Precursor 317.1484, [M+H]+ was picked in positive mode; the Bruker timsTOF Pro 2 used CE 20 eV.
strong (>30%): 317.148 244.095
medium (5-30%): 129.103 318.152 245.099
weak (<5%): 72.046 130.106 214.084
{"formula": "C15H19F3N2O2", "smiles": "CCNC(=O)CN1CCOC(c2ccccc2C(F)(F)F)C1"}
